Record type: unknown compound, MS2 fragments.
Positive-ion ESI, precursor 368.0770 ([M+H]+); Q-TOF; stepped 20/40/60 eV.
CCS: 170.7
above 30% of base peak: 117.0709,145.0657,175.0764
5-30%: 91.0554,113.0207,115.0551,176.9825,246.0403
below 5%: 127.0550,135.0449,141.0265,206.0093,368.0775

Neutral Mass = 367.0690
Precursor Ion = C17H16F2NO4S+
Fragments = 246.0403 C10H10F2NO2S+, 176.9825 C6H3F2O2S+, 113.0207 C6H3F2+
Formula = C17H15F2NO4S
Rdbe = 10
Groups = sulfonamide; benzene ring; pyrrolidine; aryl fluoride
Smiles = O=S(=O)(c1cc(F)cc(F)c1)N1CCCC1c1ccc2c(c1)OCO2
Name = 2-(1,3-dioxaindan-5-yl)-1-(3,5-difluorobenzenesulfonyl)pyrrolidine
